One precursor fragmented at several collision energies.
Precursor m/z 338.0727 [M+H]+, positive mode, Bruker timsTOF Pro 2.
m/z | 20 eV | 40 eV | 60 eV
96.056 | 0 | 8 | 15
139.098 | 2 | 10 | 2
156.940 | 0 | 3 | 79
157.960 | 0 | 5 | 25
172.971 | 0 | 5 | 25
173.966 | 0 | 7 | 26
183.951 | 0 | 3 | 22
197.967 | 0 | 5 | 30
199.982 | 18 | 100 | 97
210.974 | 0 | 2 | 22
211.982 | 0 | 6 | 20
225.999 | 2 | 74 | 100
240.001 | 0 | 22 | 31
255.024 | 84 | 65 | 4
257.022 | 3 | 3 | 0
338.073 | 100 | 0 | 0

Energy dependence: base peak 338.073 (C12H17BrN7+) at low CE -> 225.999 (C8H9BrN3+) at high CE.
Elemental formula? C12H16BrN7
SMILES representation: Cc1nc(CN2CCN(c3ncc(Br)cn3)CC2)n[nH]1
